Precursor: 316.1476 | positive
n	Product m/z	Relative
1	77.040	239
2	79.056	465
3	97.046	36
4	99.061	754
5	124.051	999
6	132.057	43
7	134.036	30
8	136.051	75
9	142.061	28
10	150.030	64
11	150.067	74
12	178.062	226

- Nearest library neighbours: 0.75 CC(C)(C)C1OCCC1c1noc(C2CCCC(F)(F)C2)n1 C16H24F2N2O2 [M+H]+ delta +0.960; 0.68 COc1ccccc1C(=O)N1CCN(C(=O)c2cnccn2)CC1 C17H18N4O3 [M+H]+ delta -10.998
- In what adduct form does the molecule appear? [M+H]+
- Theoretical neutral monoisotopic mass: 315.1394
- Neutral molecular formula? C14H19F2N3O3
- Determine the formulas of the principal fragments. 178.062 C8H8N3O2+, 99.061 C6H8F+
- Name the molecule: ethyl 3-(4,4-difluorocyclohexaneamido)-1-methyl-1H-pyrazole-4-carboxylate
- Assigned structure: CCOC(=O)c1cn(C)nc1NC(=O)C1CCC(F)(F)CC1
- Instrument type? Bruker timsTOF Pro 2
- CE: 60 eV
- Collision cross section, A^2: 175.3
